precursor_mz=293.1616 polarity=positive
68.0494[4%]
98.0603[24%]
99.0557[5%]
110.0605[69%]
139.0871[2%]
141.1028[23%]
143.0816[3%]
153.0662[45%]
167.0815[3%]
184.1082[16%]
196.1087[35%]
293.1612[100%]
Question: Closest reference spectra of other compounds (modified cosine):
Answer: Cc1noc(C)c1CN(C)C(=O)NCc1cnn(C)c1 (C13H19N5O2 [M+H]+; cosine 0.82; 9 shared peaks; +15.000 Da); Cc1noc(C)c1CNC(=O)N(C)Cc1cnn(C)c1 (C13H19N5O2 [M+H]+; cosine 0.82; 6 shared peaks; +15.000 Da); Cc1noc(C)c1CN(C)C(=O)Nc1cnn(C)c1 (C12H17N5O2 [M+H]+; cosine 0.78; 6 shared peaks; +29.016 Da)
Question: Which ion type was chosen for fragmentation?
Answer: [M+H]+
Question: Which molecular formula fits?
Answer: C14H20N4O3
Question: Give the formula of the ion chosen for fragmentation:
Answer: C14H21N4O3+
Question: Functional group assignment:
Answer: urea
Question: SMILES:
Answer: Cc1noc(C)c1CNC(=O)N(C)Cc1c(C)noc1C
Question: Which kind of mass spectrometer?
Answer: Bruker timsTOF Pro 2
Question: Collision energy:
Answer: 20 eV
Question: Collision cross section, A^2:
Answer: 161.6
